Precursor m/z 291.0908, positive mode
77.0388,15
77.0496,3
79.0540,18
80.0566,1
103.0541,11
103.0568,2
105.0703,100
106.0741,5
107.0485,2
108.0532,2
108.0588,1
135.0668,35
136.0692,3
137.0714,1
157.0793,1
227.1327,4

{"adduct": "[M+H]+", "neutral_mass": "290.0837", "candidate_formulas": "C13H14N4O2S (-0.8 ppm), C14H20Cl2O2 (-1.8 ppm), C6H17ClFN6O2P (+4.2 ppm), C12H16ClF5 (-8.8 ppm), C9H15F4N2O2P (+9.6 ppm); 49 CHNOPSFCl formulas within 10 ppm", "formula": "C13H14N4O2S", "smiles": "Cc1cccc(CS(=O)(=O)Nc2[nH]nc(C)c2C#N)c1", "instrument": "Bruker timsTOF Pro 2", "collision_energy": "stepped 20/40/60 eV", "ccs": "162.8"}
